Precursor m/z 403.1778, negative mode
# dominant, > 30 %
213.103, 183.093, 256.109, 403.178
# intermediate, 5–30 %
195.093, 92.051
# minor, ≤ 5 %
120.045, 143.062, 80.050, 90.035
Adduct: [M-H]-
Formula: C23H24N4O3
Precursor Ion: C23H23N4O3-
Smiles: CC(=O)Nc1ccc(CNC(=O)C2CCOC2c2cnn(-c3ccccc3)c2)cc1
Name: (2S,3S)-N-[(4-acetamidophenyl)methyl]-2-(1-phenyl-1H-pyrazol-4-yl)oxolane-3-carboxamide
Instrument: Bruker timsTOF Pro 2
Collision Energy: 20/40/60 eV combined
Ccs: 204.4
